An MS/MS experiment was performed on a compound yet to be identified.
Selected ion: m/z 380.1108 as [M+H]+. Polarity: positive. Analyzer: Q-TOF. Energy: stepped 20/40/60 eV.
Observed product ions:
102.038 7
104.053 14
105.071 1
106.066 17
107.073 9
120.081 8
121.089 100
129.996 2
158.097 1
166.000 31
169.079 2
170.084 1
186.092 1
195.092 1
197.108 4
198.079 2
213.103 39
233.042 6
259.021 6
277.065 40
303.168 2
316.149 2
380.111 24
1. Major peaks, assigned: 277.065 C13H13N2O3S+, 213.103 C13H13N2O+, 166.000 C4H8NO2S2+, 121.089 C8H11N+, 120.081 C8H10N+, 107.073 C7H9N+, 106.066 C7H8N+, 104.053 C4H10NS+
2. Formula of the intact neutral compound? C17H21N3O3S2
3. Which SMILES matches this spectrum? Cc1ccc(NC(=O)c2cc(S(=O)(=O)N3CCSCC3)c[nH]2)cc1C
